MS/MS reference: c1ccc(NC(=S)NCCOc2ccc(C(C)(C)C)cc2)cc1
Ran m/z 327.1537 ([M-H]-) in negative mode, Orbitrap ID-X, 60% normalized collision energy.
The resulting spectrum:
Product m/z | Abundance | assignment
57.9750 | 0.12 | CNS-
92.0497 | 0.03 | C6H6N-
117.0448 | 0.40 | 
133.0648 | 0.11 | C9H9O-
149.0959 | 1.00 | C10H13O-
